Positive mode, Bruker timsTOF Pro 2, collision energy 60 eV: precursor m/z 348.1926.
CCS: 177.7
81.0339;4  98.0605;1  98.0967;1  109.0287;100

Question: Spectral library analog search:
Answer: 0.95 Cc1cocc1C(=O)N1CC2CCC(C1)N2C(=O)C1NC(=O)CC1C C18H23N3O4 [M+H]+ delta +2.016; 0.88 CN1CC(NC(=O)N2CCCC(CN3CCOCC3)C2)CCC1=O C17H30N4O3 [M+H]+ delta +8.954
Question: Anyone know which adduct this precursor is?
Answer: [M+H]+
Question: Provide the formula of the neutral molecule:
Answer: C18H25N3O4
Question: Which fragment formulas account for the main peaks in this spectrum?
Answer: 109.0287 C6H5O2+; 81.0339 C5H5O+
Question: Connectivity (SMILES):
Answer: Cc1cocc1C(=O)N1CC(NC(=O)C2(C)CNC(=O)C2)C(C)(C)C1
Question: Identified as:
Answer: N-[4,4-dimethyl-1-(4-methylfuran-3-carbonyl)pyrrolidin-3-yl]-3-methyl-5-oxopyrrolidine-3-carboxamide
